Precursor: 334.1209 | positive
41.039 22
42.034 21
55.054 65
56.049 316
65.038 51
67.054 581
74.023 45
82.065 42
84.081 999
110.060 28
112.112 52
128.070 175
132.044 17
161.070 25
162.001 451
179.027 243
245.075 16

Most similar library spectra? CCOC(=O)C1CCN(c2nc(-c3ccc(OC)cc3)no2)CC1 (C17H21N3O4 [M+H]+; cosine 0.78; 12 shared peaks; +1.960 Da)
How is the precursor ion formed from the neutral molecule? [M+H]+
Elemental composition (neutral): C16H19N3O3S
Fragmentation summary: 179.027 C8H7N2OS+, 162.001 C8H4NOS+, 84.081 C5H10N+, 67.054 C5H7+, 56.049 C3H6N+
What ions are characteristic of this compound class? 84.081 = tetrahydropyridinium (piperidine type)
IHD? 9
Can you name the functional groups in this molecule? carbamate, benzene ring, piperidine, pyrimidine
Best-matching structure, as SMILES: CCOC(=O)N1CCC(n2c(=S)[nH]c3ccccc3c2=O)CC1
Instrument: Orbitrap ID-X
Collision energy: NCE 60%
